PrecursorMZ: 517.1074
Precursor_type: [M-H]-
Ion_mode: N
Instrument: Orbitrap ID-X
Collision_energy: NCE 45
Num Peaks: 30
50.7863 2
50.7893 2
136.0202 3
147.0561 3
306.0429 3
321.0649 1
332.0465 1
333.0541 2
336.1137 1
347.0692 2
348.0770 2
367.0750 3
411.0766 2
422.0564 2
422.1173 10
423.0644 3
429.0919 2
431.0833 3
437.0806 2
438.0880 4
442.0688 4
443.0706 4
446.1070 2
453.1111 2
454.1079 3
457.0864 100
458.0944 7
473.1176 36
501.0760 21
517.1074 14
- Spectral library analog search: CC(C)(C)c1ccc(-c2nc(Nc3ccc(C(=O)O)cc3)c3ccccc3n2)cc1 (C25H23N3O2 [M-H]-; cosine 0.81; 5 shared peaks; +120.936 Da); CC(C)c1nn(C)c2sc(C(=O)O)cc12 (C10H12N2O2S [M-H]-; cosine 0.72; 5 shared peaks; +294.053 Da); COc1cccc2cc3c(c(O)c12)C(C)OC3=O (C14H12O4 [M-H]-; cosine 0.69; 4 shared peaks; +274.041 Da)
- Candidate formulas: C17H32Cl2F3N2O4PS (-0.5 ppm), C30H27ClO2S2 (+1.1 ppm), C27H20ClFN4O4 (-2.0 ppm), C28H23O8P (+3.1 ppm), C20H20ClFN10O2S (-3.3 ppm); 301 CHNOPSFCl formulas within 5 ppm
- Neutral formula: C27H20ClFN4O4
- Assigned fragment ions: 501.0760 C26H15ClFN4O4-, 473.1176 C26H19ClFN4O2-, 457.0864 C25H15ClFN4O2-
- Molecule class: Organoheterocyclic compounds / Benzazepines
- Best-matching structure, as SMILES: COc1cc(Nc2ncc3c(n2)-c2ccc(Cl)cc2C(c2c(F)cccc2OC)=NC3)ccc1C(=O)O
- What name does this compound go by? Alisertib
